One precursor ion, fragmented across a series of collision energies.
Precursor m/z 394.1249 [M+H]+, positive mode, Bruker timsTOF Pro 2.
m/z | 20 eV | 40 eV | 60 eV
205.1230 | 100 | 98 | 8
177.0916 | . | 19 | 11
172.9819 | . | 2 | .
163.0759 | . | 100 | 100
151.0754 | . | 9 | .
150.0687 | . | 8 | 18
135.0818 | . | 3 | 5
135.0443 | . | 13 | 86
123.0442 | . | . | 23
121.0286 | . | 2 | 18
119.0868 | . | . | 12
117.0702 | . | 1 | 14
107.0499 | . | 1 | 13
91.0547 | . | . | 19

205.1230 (C13H17O2+) is most intense at low collision energy but is overtaken by 163.0759 (C10H11O2+) at high collision energy.
Q: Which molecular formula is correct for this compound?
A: C18H23N3O3S2
Q: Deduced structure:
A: Cc1nnc(SCC(=O)NC(c2ccc3c(c2)OCCCO3)C(C)C)s1
